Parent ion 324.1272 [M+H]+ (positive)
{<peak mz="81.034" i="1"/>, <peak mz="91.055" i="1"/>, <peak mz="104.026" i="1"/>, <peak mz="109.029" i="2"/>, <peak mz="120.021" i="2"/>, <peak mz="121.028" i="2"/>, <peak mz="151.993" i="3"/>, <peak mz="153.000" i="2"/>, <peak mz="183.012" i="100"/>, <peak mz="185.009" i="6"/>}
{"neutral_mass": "323.1191", "formula": "C16H21NO4S", "fragments": "183.012 C8H7O3S+", "smiles": "c1(S(C)(=O)=O)ccccc1C(=O)N1CCC2(CCCOC2)C1", "name": "2-(2-methanesulfonylbenzoyl)-7-oxa-2-azaspiro[4.5]decane", "instrument": "Bruker timsTOF Pro 2", "collision_energy": "40 eV", "ccs": "169.5"}
